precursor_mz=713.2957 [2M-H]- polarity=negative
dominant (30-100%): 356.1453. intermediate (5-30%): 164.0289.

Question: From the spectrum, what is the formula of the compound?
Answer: C19H23N3O2S
Question: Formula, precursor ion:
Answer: C38H45N6O4S2-
Question: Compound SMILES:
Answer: O=C(CC12CC3CC(CC(O)(C3)C1)C2)Nc1cc(-c2cccs2)n[nH]1
Question: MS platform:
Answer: Bruker timsTOF Pro 2
Question: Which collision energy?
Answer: 60 eV
Question: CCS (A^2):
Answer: 261.8
